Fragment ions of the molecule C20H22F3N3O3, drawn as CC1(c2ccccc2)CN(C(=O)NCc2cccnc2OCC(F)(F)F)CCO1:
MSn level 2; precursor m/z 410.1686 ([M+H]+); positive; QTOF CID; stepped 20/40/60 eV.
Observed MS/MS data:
91.0550 (100), 92.0505 (126), 115.0549 (104), 117.0695 (169, C9H9+), 119.0826 (31), 128.0624 (28), 132.0812 (79, C9H10N+), 133.0891 (143, C9H11N+), 134.0964 (85, C9H12N+), 143.0846 (26, C11H11+), 160.1128 (47), 162.0530 (30, C7H7F3N+), 178.1235 (999), 190.0480 (354, C8H7F3NO+), 203.1183 (34, C12H15N2O+), 410.1695 (380, C20H23F3N3O3+)
